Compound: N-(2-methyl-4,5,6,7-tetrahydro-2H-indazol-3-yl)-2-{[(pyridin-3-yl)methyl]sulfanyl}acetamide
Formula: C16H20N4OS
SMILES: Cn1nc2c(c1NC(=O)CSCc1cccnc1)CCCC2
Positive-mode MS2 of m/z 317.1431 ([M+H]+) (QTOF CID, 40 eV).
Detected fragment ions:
strong (>30%): 124.022 [C6H6NS+] 152.119 [C8H14N3+] 178.098 [C9H12N3O+]
medium (5-30%): 92.050 [C6H6N+] 110.072 [C5H8N3+] 135.092 [C8H11N2+] 150.104 [C8H12N3+] 164.119 [C9H14N3+] 194.129 [C10H16N3O+] 317.144 [C16H21N4OS+]
weak (<5%): 121.076 [C7H9N2+] 136.050 [C6H6N3O+] 149.108 153.103 176.119 [C10H14N3+] 192.114 [C10H14N3O+] 224.086 [C10H14N3OS+]
